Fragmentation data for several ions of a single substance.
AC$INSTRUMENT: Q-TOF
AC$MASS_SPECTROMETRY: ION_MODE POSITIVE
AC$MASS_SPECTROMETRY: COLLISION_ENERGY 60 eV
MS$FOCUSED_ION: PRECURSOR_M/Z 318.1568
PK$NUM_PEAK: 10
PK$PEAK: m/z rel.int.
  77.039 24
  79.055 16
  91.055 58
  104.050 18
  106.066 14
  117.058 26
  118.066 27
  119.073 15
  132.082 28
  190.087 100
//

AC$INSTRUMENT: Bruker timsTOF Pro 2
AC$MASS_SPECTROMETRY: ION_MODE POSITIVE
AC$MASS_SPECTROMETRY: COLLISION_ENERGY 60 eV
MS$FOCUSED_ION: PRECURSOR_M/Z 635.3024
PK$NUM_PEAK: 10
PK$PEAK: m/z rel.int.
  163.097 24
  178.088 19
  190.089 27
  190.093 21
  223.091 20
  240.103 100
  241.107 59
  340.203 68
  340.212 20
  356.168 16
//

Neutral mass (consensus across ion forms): 317.1495 from 318.1568 as [M+H]+, 317.1476 from 635.3024 as [2M+H]+
Q: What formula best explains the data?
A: C15H19N5O3
Q: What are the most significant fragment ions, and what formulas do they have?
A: from the [M+H]+ precursor, 190.087 C11H12NO2+; 132.082 C9H10N+; 118.066 C8H8N+; 117.058 C8H7N+; 77.039 C6H5+
Q: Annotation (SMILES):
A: CN(Cc1n[nH]c(=O)[nH]1)C(=O)c1ccc(N2CCOCC2)cc1
